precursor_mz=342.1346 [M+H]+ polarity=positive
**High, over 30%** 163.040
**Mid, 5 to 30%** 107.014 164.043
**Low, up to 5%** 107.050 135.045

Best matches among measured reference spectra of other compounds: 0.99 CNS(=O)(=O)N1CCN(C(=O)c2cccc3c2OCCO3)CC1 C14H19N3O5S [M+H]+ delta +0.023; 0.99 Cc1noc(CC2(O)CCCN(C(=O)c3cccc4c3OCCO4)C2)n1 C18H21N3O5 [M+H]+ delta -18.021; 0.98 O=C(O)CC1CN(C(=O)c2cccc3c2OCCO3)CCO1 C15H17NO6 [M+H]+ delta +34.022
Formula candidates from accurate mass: C19H19NO5 (+2.9 ppm), C17H24FNOS2 (-3.0 ppm), C12H24FN3O3S2 (+8.8 ppm); 56 CHNOPSFCl formulas within 10 ppm
Which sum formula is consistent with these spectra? C19H19NO5
Determine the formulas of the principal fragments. 163.040 C9H7O3+; 107.050 C7H7O+; 107.014 C6H3O2+
What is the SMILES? COC(=O)C(c1ccccc1)N(C)C(=O)c1cccc2c1OCCO2
Instrument: Bruker timsTOF Pro 2
CE: 40 eV
